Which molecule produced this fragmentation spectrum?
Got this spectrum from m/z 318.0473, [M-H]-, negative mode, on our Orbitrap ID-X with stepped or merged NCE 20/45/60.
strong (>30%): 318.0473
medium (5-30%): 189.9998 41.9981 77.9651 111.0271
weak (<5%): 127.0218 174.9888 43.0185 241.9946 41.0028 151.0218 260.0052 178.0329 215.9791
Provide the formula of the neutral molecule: C12H17NO5S2
Annotation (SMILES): Cc1cc(S(=O)(=O)NC(=O)CC2OCCCO2)sc1C
